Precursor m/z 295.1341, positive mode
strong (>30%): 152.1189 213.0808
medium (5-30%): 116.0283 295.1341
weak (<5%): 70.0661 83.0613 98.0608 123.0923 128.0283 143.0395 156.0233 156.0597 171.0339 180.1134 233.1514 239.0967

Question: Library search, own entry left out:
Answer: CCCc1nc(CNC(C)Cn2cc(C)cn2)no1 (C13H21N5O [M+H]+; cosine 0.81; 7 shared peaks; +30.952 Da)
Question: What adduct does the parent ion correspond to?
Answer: [M+H]+
Question: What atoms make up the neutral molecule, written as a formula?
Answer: C12H18N6OS
Question: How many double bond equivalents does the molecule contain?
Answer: 7
Question: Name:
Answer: N-(5-methyl-1,3,4-thiadiazol-2-yl)-2-{[1-(4-methyl-1H-pyrazol-1-yl)propan-2-yl]amino}acetamide
Question: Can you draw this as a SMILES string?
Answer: Cc1cnn(CC(C)NCC(=O)Nc2nnc(C)s2)c1
Question: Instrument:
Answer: Bruker timsTOF Pro 2
Question: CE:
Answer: 20 eV
Question: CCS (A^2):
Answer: 172.0
